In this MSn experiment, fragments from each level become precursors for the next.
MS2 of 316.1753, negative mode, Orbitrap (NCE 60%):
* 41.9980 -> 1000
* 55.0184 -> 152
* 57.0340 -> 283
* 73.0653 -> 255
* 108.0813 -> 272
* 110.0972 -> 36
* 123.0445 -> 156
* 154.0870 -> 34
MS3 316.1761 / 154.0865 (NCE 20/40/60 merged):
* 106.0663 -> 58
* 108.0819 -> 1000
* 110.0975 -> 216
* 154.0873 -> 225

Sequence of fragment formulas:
C15H26NO6-, minus C7H14O4 gives C8H12NO2-
Precursor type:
[M-H]-
Candidate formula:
C15H27NO6
Annotated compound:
Monomethyl auristatin E intermediate-2
Putative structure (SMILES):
COCOC(C(C)C(=O)O)C1CCCN1C(=O)OC(C)(C)C
